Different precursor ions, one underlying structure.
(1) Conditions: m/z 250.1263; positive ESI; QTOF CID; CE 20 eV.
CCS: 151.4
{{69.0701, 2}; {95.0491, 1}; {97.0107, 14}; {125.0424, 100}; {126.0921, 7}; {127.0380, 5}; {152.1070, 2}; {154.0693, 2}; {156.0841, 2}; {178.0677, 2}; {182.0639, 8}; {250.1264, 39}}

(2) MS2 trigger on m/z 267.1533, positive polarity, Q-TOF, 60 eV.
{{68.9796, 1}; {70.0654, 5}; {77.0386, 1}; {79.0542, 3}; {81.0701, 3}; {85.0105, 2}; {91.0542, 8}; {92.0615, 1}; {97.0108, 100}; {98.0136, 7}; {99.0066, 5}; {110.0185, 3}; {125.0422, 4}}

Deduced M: 266.1456 from 250.1263 as [M+H-NH3]+; 266.1460 from 267.1533 as [M+H]+.
Q: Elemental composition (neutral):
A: C14H22N2OS
Q: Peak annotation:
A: from the [M+H]+ precursor, 125.0422 C7H9S+, 110.0185 C6H6S+, 97.0108 C5H5S+, 70.0654 C4H8N+
Q: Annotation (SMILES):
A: CC(Cc1cccs1)N(C)C(=O)CC1(N)CCC1
